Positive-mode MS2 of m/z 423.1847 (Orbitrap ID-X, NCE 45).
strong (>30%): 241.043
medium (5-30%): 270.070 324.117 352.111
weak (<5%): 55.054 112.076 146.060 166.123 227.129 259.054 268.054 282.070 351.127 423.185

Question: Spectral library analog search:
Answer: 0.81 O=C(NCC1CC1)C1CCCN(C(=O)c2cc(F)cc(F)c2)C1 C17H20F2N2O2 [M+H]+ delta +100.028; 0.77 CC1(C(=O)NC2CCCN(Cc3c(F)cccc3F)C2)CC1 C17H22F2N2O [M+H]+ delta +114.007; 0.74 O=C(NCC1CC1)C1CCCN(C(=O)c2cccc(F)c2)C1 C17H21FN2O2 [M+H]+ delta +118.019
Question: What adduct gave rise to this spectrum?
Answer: [M+H]+
Question: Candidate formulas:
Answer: C19H31FO7S (-0.1 ppm), C23H26N4O2S (-0.5 ppm), C12H31FN6O5S2 (-1.7 ppm), C13H32FN4O6PS (+2.4 ppm), C14H27ClN8O5 (-4.4 ppm); 80 CHNOPSFCl formulas within 5 ppm
Question: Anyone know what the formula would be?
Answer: C23H26N4O2S
Question: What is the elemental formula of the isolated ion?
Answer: C23H27N4O2S+
Question: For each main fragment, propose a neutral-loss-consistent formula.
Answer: 352.111 C19H18N3O2S+; 324.117 C18H18N3OS+; 282.070 C15H12N3OS+; 270.070 C14H12N3OS+; 241.043 C13H9N2OS+; 112.076 C6H10NO+
Question: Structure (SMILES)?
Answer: Cc1ccc(-n2c(N3CCC(C(=O)NCC4CC4)CC3)nc3ccsc3c2=O)cc1
Question: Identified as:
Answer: N-(CYCLOPROPYLMETHYL)-1-[3-(4-METHYLPHENYL)-4-OXO-3H,4H-THIENO[3,2-D]PYRIMIDIN-2-YL]PIPERIDINE-4-CARBOXAMIDE
